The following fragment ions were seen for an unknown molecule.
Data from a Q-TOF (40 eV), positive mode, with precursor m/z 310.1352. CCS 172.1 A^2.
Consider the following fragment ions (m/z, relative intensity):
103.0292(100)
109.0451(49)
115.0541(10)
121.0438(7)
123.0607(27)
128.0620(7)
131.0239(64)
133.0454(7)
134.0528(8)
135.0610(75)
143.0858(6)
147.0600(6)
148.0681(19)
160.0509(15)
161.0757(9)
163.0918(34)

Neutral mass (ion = [M+H]+): 310.1352 - 1.0073 = 309.1279 Da.
33 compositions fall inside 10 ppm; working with C18H16FN3O (+0.6 ppm; RDBE 12).
My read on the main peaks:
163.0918 C11H12F+, loss of C7H5N3O
135.0610 C9H8F+, loss of C9H9N3O
131.0239 C7H3N2O+, loss of C11H14FN
109.0451 C7H6F+, loss of C11H11N3O; fluorobenzyl
103.0292 C6H3N2+, loss of C12H14FNO
Pieces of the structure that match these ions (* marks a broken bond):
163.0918 *CCC(C)C(*)c1cccc(F)c1
135.0610 *C(C)C(*)c1cccc(F)c1
131.0239 *C(=O)c1ccc(C#N)cn1
109.0451 *C(*)c1cccc(F)c1
The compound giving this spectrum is 6-[2-(3-fluorophenyl)-3-methylpyrrolidine-1-carbonyl]pyridine-3-carbonitrile, C18H16FN3O, SMILES CC1CCN(C(=O)c2ccc(C#N)cn2)C1c1cccc(F)c1.
